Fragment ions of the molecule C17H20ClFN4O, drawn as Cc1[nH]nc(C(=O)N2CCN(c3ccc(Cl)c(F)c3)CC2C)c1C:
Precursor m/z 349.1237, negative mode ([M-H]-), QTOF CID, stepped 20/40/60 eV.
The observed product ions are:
intense (over 30%): 349.125 [C17H19ClFN4O-]	223.045 [C11H9ClFN2-]	182.018 [C9H6ClFN-]	95.062
moderate (5 to 30%): 266.051	227.040 [C10H9ClFN2O-]	213.024 [C9H7ClFN2O-]	178.099 [C9H12N3O-]	164.083 [C8H10N3O-]	144.002 [C6H4ClFN-]	125.072 [C6H9N2O-]	80.052
faint (up to 5%): 146.040 [C9H5FN-]
CCS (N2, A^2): 189.5
